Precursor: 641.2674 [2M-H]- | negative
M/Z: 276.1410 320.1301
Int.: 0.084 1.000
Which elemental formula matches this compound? C17H20FNO4. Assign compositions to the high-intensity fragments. 320.1301 C17H19FNO4-; 276.1410 C16H19FNO2-. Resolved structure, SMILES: CC1(C(=O)N2CCc3cc(F)c(C(=O)O)cc3C2)CCCOC1. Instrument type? Bruker timsTOF Pro 2. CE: 20 eV. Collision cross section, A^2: 247.5.
